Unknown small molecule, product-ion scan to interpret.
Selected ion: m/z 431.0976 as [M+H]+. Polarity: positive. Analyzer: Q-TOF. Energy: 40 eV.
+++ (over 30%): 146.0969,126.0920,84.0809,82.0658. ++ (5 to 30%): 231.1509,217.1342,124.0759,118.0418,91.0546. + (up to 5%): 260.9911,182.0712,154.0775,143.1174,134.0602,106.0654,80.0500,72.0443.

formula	C21H23BrN2O3
smiles	CC(=O)N1CCC(NC(=O)C(Oc2ccccc2Br)c2ccccc2)CC1
